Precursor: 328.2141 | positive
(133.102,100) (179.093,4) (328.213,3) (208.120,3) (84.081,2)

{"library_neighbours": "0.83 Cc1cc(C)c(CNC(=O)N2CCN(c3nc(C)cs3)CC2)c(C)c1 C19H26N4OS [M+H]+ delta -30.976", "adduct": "[M+H]+", "candidate_formulas": "C18H25N5O (+2.8 ppm), C18H33NS2 (+4.2 ppm), C10H29N7O3S (+4.8 ppm), C17H29NO5 (+6.9 ppm), C15H31F2NO2S (+7.5 ppm); 16 CHNOPSFCl formulas within 10 ppm", "formula": "C18H25N5O", "smiles": "C1CN(C(=O)NCc2c(C)cc(C)cc2C)CCC1n1cncn1", "instrument": "Bruker timsTOF Pro 2", "collision_energy": "20 eV", "ccs": "168.7"}
